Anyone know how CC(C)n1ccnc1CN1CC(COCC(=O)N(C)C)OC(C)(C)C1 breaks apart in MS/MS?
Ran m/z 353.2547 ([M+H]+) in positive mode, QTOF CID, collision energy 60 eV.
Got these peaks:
81.046;100[C4H5N2+] 82.066;18[C5H8N+] 84.082;4[C5H10N+] 86.061;7[C4H8NO+] 96.082;4[C6H10N+] 98.097;17[C6H12N+] 123.093;12[C7H11N2+] 140.108;82[C8H14NO+]
